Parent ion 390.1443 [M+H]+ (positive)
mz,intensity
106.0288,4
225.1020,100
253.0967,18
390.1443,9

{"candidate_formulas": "C20H21F2N3OS (-0.8 ppm), C22H19N3O4 (-1.4 ppm), C13H21FN7O4P (-1.7 ppm), C16H28N3O2PS2 (+2.5 ppm), C16H33Cl2NOS2 (-2.7 ppm); 60 CHNOPSFCl formulas within 5 ppm", "formula": "C22H19N3O4", "fragments": "253.0967 C15H13N2O2+; 225.1020 C14H13N2O+; 106.0288 C6H4NO+", "groups": "amide, benzene ring, pyridine", "smiles": "c1c(NC(=O)C(Cc2ccccc2)NC(=O)c2cccnc2)ccc2c1OCO2", "instrument": "Orbitrap ID-X", "collision_energy": "NCE 20"}
